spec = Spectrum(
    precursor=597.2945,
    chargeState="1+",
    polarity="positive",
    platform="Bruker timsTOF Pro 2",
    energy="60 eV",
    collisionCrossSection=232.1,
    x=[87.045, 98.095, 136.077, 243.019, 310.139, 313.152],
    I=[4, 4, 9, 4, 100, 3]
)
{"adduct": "[2M+Na]+", "formula": "C17H21NO3", "smiles": "CC1CCN(C(=O)CCc2ccco2)C(c2ccco2)C1"}
